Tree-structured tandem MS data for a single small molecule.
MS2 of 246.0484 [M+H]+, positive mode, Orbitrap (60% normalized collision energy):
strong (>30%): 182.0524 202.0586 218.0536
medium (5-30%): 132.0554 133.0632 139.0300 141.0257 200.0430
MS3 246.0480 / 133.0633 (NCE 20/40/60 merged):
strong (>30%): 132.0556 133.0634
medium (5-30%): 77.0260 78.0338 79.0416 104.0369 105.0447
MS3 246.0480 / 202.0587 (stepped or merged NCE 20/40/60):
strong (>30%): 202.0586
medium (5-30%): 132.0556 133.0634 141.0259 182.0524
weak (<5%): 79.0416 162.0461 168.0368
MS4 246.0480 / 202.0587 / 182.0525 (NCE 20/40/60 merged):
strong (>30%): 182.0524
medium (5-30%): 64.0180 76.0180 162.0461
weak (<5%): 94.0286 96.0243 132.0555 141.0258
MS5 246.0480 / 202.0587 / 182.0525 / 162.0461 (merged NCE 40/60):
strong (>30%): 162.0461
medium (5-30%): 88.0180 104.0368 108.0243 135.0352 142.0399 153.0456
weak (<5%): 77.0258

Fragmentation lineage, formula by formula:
C9H7F3N3O2+, minus C2F3O2 gives C7H7N3+
C9H7F3N3O2+, minus CO2 gives C8H7F3N3+, minus FH gives C8H6F2N3+, minus FH gives C8H5FN3+
Predicted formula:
C9H6F3N3O2
Compound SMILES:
FC(F)(F)c1nc2cncc(C(=O)O)c2n1C
